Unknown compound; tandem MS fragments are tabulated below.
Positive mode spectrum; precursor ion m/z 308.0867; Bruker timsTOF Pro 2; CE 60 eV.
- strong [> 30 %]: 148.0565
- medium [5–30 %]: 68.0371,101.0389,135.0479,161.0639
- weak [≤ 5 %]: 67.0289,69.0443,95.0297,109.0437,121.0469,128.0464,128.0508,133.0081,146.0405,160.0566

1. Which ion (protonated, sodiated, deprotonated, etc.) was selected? [M+H]+
2. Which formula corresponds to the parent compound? C14H14FN3O2S
3. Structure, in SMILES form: O=S(=O)(c1cn[nH]c1)N1CC2(CCC2)c2c(F)cccc21
